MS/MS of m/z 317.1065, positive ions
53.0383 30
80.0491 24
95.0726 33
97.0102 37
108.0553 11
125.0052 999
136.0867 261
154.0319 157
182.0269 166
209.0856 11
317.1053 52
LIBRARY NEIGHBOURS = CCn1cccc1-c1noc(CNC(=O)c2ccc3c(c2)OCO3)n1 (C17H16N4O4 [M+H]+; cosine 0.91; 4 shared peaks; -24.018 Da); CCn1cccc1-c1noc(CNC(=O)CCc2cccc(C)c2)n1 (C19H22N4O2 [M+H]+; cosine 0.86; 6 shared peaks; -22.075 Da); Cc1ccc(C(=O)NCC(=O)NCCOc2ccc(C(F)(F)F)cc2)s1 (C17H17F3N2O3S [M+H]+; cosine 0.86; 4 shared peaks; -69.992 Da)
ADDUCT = [M+H]+
FORMULA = C15H16N4O2S
FRAGMENTS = 154.0319 C7H8NOS+; 136.0867 C7H10N3+; 125.0052 C6H5OS+; 97.0102 C5H5S+; 95.0726 C6H9N+
SMILES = CCn1cccc1-c1noc(CNC(=O)c2sccc2C)n1
INSTRUMENT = Orbitrap ID-X
COLLISION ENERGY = NCE 20/30/60 merged
